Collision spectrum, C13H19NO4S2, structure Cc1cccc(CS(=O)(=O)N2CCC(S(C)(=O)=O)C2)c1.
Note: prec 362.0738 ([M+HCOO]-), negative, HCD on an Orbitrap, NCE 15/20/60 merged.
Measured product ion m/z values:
44.9977[100]
63.9618[2]
78.9853[5]
316.0678[8]
